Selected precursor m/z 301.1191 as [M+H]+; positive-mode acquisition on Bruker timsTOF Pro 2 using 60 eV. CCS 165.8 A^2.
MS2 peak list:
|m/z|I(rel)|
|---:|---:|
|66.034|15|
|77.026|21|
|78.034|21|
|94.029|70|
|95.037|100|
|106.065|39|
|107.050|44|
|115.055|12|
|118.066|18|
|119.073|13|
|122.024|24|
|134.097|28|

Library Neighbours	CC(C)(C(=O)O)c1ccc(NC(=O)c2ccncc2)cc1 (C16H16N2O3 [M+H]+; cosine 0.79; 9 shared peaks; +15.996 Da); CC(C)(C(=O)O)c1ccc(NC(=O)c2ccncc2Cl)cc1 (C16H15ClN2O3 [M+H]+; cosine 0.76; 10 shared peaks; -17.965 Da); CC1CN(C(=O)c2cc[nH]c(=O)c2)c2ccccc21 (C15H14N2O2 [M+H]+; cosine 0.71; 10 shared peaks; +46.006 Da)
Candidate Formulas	C9H16N8O2S (+0.4 ppm), C16H16N2O4 (+2.7 ppm), C13H20N2O4S (-8.5 ppm); 41 CHNOPSFCl formulas within 10 ppm
Formula	C16H16N2O4
Precursor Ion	C16H17N2O4+
Smiles	CC(C)(C(=O)O)c1ccc(NC(=O)c2cc[nH]c(=O)c2)cc1
